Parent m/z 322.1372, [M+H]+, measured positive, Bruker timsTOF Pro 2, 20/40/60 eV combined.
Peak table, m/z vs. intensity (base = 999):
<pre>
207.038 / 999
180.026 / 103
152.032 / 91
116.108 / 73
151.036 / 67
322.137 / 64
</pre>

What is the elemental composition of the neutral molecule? C16H17F2N3O2
Key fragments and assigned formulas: 207.038 C10H5F2N2O+; 116.108 C6H14NO+
Report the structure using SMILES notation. CC1COCCN(C(=O)c2c[nH]nc2-c2c(F)cccc2F)C1
